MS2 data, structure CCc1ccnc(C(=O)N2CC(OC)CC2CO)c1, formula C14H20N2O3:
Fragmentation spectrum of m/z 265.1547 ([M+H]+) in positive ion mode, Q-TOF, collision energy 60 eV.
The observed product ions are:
m/z,Rel. Int.,Ion
77.0396,67,C6H5+
78.0343,3,C5H4N+
79.0548,52,C6H7+
80.0501,5,C5H6N+
82.0657,4,C5H8N+
104.0500,2,C7H6N+
106.0661,100,C7H8N+
124.0764,8,C7H10NO+
160.0639,3,C9H8N2O+
175.0874,3,C10H11N2O+
CCS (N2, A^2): 161.3
